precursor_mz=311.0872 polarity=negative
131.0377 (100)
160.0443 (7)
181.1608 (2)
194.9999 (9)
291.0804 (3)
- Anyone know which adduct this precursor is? [M-H]-
- Which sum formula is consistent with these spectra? C14H17FN2O3S
- SMILES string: CC(=O)Nc1cc(S(=O)(=O)N2CCCC3CC32)ccc1F
- MS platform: Bruker timsTOF Pro 2
- Energy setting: 40 eV
- Collision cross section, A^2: 176.2
